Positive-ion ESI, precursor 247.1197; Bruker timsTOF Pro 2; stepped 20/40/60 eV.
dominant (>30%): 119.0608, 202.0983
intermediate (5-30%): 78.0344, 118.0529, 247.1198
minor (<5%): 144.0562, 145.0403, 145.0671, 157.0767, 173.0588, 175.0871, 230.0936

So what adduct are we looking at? [M+H]+. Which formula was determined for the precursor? C12H15N4O2+. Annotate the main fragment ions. 202.0983 C11H12N3O+; 145.0403 C8H5N2O+; 119.0608 C7H7N2+; 118.0529 C7H6N2+; 78.0344 C5H4N+. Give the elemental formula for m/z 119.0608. C7H7N2+. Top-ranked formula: C12H14N4O2. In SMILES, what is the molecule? CCC(NC(=O)c1cnc2ccccn12)C(N)=O.
